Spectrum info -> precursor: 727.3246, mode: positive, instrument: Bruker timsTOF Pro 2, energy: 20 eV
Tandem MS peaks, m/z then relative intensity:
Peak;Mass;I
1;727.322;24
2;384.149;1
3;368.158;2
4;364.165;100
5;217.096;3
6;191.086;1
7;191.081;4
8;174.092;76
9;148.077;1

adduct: [2M+H]+
formula: C21H21N3O3
smiles: CC(NC(=O)C1CC(=O)Nc2ccccc21)c1ccc2c(c1)CCC(=O)N2
